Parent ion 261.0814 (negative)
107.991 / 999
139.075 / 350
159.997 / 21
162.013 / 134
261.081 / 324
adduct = [M-H]-
formula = C12H14N4OS
fragments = 162.013 C7H4N3S-, 139.075 C6H9N3O-, 107.991 C5H2NS-
smiles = CC(C)(C)c1nnc(NCc2cc(C#N)cs2)o1
instrument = Bruker timsTOF Pro 2
collision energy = 20 eV
ccs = 178.8
